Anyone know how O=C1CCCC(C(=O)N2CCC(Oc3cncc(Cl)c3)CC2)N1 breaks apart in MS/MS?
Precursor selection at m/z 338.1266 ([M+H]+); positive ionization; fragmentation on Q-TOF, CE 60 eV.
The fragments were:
# above 30% of base peak
94.0293 [C5H4NO+] / 98.0607 [C5H8NO+] / 130.0059 [C5H5ClNO+]
# 5-30%
70.0658 [C4H8N+] / 84.0812 [C5H10N+]
# below 5%
67.0424 [C4H5N+] / 111.9948 [C5H3ClN+]
